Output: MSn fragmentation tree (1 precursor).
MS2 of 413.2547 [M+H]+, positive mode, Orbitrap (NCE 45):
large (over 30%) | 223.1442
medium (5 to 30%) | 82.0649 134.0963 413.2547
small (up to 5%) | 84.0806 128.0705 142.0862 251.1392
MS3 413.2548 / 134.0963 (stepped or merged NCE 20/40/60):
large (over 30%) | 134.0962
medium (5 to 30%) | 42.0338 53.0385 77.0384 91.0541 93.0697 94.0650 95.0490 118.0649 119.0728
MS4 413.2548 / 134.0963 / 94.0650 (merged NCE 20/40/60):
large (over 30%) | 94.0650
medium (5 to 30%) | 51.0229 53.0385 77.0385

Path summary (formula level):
C23H33N4O3+, minus C14H21N3O3 gives C9H12N+, minus C3H4 gives C6H8N+
FORMULA	C23H32N4O3
SMILES	C(C(=O)N1CCN(c2ccccc2)CC1)N1C2CCC1CC1(C2)CN(C)C(=O)CO1
